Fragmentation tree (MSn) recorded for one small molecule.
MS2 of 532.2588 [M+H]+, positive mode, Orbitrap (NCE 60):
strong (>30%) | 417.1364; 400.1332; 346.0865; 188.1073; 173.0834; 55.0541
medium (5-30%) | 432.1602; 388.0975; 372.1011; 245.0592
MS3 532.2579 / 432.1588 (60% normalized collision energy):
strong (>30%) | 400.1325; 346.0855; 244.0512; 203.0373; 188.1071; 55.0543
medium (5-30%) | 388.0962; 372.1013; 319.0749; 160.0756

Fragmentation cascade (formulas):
C29H35ClN7O+, minus C5H12N2 gives C24H23ClN5O+
formula: C29H34ClN7O
smiles: COc1cc(N2CCC(N3CCN(C)CC3)CC2)ccc1Nc1ncc(Cl)c(-c2c[nH]c3ccccc23)n1
name: HG-14-10-04
